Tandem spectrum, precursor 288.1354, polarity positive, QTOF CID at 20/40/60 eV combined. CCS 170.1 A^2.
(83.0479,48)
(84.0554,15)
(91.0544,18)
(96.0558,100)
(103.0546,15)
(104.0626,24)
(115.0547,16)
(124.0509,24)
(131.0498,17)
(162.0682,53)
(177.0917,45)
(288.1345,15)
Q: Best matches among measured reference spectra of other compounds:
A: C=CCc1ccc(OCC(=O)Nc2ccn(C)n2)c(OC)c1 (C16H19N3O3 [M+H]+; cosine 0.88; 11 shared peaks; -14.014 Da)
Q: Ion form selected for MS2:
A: [M+H]+
Q: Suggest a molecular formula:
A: C15H17N3O3
Q: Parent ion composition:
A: C15H18N3O3+
Q: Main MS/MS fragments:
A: 177.0917 C11H13O2+; 124.0509 C5H6N3O+; 96.0558 C4H6N3+
Q: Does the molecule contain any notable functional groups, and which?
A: amide, methoxy, benzene ring, pyrazole
Q: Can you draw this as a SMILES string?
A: n1[nH]ccc1NC(=O)COc1ccc(CC=C)cc1OC
